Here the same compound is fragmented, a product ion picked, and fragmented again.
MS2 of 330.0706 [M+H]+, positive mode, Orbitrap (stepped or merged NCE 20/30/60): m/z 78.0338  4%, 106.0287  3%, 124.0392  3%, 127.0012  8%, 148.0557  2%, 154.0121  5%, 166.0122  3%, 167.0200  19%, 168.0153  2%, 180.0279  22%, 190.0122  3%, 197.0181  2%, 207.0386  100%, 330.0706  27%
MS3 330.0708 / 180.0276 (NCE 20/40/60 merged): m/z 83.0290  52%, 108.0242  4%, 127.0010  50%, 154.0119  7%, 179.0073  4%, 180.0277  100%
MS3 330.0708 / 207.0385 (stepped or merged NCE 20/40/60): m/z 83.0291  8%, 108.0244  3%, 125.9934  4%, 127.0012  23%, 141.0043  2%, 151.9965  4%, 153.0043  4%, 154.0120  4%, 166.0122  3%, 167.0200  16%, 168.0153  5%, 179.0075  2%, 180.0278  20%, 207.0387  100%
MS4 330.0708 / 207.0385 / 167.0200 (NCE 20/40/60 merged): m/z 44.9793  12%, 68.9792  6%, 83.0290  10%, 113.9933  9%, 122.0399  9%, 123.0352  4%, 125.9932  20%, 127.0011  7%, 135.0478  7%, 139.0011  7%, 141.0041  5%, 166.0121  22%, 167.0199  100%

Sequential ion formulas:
C16H13FN3O2S+, minus C7H6N2O2 gives C9H7FNS+
C16H13FN3O2S+, minus C6H5NO2 gives C10H8FN2S+, minus C2H2N gives C8H6FNS+
Question: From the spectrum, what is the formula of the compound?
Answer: C16H12FN3O2S
Question: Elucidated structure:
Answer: O=C(OC1CN(c2nc3ccc(F)cc3s2)C1)c1cccnc1
